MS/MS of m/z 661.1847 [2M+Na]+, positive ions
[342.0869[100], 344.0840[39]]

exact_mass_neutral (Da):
319.0975
Candidate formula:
C17H18ClNO3
Instrument:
Bruker timsTOF Pro 2
Which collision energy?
40 eV
Collision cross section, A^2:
240.9
